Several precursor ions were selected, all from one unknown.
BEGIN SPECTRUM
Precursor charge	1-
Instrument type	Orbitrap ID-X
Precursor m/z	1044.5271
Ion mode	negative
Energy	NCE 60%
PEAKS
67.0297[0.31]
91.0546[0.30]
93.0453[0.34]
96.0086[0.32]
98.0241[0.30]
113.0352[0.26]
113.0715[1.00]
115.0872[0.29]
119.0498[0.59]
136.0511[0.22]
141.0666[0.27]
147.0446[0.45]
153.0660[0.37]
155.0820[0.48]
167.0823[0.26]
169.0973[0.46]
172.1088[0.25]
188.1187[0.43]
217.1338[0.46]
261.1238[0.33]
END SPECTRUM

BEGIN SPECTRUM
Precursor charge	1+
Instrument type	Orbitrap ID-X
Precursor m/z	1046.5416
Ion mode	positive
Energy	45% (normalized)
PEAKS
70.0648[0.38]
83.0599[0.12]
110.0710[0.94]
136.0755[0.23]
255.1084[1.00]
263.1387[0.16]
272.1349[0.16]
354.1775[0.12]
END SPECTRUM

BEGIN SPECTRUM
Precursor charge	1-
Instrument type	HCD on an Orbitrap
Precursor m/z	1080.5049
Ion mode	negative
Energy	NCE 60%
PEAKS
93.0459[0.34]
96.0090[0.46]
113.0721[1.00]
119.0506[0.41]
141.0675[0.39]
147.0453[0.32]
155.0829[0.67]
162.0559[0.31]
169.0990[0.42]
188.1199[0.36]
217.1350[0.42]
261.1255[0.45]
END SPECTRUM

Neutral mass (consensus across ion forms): 1045.5344 from 1044.5271 as [M-H]-; 1045.5343 from 1046.5416 as [M+H]+; 1045.5355 from 1080.5049 as [M+Cl]-
FORMULA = C50H71N13O12
FRAGMENTS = from the [M+Cl]- precursor, 217.1350 C13H17N2O-, 162.0559 C9H8NO2-, 147.0453 C9H7O2-, 119.0506 C8H7O-, 96.0090 C4H2NO2-
SMILES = CCC(C)C(NC(=O)C(Cc1ccc(O)cc1)NC(=O)C(NC(=O)C(CCCN=C(N)N)NC(=O)C(N)CC(=O)O)C(C)C)C(=O)NC(Cc1cnc[nH]1)C(=O)N1CCCC1C(=O)NC(Cc1ccccc1)C(=O)O
NAME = Angiotensin ii
